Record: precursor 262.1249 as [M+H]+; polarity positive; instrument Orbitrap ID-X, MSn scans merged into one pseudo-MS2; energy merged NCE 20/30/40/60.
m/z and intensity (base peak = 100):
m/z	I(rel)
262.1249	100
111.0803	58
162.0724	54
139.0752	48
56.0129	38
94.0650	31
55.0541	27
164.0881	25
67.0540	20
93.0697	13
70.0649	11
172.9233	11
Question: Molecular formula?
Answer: C12H17F2NO3
Question: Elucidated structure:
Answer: CC1(C)OCC2CC21C(=O)N1CC(OC(F)F)C1
